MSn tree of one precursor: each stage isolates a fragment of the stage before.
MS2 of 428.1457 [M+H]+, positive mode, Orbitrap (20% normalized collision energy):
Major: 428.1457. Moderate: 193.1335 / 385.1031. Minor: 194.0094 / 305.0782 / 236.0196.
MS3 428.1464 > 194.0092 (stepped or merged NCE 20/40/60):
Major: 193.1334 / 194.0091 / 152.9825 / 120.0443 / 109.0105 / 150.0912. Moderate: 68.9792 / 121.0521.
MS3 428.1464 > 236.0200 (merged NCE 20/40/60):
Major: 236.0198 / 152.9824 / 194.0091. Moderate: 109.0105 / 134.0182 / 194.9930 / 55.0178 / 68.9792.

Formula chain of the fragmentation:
C22H26N3O2S2+ -(C13H18N2O2)-> C9H8NS2+
C22H26N3O2S2+ -(C11H16N2O)-> C11H10NOS2+
{"formula": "C22H25N3O2S2", "smiles": "COc1ccccc1N1CCN(C(=O)CCc2sc(C)nc2-c2cccs2)CC1"}
